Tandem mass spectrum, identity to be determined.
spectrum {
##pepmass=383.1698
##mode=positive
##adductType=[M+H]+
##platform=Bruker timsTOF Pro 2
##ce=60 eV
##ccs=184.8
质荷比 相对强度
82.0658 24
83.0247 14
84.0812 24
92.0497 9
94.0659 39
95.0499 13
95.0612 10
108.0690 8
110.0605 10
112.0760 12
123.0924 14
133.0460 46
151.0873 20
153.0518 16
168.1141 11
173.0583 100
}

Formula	C18H21F3N4O2
Smiles	c1cc(CNC(=O)N2CCC(c3nc(C)no3)CC2)c(C)cc1C(F)(F)F
Name	4-(3-methyl-1,2,4-oxadiazol-5-yl)-N-{[2-methyl-4-(trifluoromethyl)phenyl]methyl}piperidine-1-carboxamide
